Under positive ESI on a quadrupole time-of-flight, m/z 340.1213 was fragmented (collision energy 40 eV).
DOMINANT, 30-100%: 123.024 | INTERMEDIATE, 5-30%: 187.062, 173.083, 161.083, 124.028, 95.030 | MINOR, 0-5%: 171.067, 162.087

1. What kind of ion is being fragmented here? [M+H]+
2. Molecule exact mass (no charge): 339.1132
3. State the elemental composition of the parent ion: C17H15FN5O2+
4. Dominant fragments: 123.024 C7H4FO+; 95.030 C6H4F+
5. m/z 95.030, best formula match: C6H4F+
6. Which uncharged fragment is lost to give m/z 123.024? C10H11N5O
7. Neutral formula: C17H14FN5O2
8. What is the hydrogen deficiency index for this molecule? 13
9. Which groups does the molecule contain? amide; benzene ring; aryl fluoride
10. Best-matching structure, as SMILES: O=C(CNC(=O)c1ccccc1F)Nc1cccc(-n2cnnc2)c1
11. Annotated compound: 2-[(2-fluorophenyl)formamido]-N-[3-(4H-1,2,4-triazol-4-yl)phenyl]acetamide
